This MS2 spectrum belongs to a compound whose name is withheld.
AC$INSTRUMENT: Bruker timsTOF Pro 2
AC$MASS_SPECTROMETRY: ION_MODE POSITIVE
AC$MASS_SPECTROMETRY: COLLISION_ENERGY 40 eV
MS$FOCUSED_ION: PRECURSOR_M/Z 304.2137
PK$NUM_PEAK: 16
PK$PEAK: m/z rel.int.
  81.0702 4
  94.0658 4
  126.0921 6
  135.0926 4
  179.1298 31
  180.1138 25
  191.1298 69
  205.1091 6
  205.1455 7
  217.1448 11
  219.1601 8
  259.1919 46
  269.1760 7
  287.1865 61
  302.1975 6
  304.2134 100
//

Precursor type [M+H]+; M(neutral) = 304.2137 - 1.0073 = 303.2064 Da.
Even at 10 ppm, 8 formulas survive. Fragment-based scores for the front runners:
C16H25N5O +1.7 ppm, 98%
C13H26FN5O2 -2.1 ppm, 57%
C14H30N3O2P -3.8 ppm, 90%
C15H30ClN3O -4.3 ppm, 86%
C15H29NO5 +6.1 ppm, 86%
The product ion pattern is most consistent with C16H25N5O (mass error +1.7 ppm, RDBE 7).
Can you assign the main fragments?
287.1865 C16H23N4O+, loss of ammonia (H3N)
269.1760 C16H21N4+, loss of H5NO
259.1919 C15H23N4+, loss of formamide (or NH3 + CO) (CH3NO)
219.1601 C12H19N4+, loss of C4H7NO
217.1448 C12H17N4+, loss of C4H9NO
191.1298 C10H15N4+, loss of C6H11NO
179.1298 C9H15N4+, loss of C7H11NO
Assign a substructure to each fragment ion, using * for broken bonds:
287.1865 *C(=O)C1CCC(C)N(c2cc(N3CCCCC3)ncn2)C1
259.1919 *C1CCC(C)N(c2cc(N3CCCCC3)ncn2)C1
191.1298 *CN(*)c1cc(N2CCCCC2)ncn1
179.1298 *N(*)c1cc(N2CCCCC2)ncn1
ID: C1CCN(c2cc(N3CC(C(N)=O)CCC3C)ncn2)CC1  FORMULA: C16H25N5O
